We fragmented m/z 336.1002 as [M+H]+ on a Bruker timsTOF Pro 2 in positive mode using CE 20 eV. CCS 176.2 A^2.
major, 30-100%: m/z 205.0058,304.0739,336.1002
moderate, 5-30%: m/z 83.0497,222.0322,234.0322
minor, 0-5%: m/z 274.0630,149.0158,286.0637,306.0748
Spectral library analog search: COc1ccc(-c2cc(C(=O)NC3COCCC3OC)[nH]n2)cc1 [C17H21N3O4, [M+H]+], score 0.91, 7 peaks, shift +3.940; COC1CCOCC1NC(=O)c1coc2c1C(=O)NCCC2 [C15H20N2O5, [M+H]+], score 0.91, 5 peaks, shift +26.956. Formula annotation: C17H18ClNO4. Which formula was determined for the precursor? C17H19ClNO4+. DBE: 9. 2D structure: o1c(C(=O)NC2COCCC2OC)ccc1-c1ccccc1Cl.
